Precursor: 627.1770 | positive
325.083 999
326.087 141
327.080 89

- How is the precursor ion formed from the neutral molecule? [2M+Na]+
- If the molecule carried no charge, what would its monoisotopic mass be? 302.0934
- Which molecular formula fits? C15H15ClN4O
- Which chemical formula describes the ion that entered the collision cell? C30H30Cl2N8NaO2+
- Instrument: Bruker timsTOF Pro 2
- Collision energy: stepped 20/40/60 eV
- Collision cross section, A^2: 233.2
